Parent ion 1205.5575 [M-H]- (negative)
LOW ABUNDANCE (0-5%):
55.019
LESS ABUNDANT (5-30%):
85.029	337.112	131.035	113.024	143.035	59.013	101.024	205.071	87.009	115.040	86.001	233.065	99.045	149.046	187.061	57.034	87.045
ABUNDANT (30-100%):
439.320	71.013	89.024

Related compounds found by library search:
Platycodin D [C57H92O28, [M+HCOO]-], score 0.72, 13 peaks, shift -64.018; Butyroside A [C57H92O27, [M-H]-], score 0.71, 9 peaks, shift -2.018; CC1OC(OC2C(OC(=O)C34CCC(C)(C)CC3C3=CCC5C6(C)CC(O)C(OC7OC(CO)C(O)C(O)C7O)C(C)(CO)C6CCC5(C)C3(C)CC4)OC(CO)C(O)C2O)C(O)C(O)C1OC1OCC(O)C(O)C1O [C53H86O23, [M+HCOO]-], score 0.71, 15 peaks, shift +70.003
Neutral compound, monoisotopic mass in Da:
1206.5669
Give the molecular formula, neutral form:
C57H90O27
Deduce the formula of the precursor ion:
C57H89O27-
Annotate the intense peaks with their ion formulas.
337.112 C13H21O10-, 131.035 C5H7O4-, 89.024 C3H5O3-, 85.029 C4H5O2-, 71.013 C3H3O2-
Can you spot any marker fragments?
113.024 = hexuronic-acid or hexose ring fragment, 59.013 = acetate or sugar cross-ring ion
What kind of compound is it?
Lipids and lipid-like molecules > Prenol lipids > Terpene glycosides
Structure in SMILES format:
CC12CC(O)C(OC3OC(CO)C(O)C(O)C3OC3OCC(O)C(O)C3O)C(C)(C(=O)O)C1CCC1(C)C2CC=C2C3CC(C)(C)CCC3(C(=O)OC3OCC(O)C(O)C3OC3OC(C)C(OC4OCC(O)C(O)C4O)C(O)C3O)CCC21C
Instrument:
Orbitrap ID-X, MSn scans merged into one pseudo-MS2
CE:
merged NCE 20/40/45/60
